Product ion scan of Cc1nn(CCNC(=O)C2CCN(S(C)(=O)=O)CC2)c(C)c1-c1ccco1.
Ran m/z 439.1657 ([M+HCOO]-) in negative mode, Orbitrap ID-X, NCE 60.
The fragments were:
masses = np.array([44.9976, 93.9961, 133.0764, 161.0711])
heights = np.array([1000, 383, 94, 719])
ann = ["", "CH4NO2S-", "", ""]
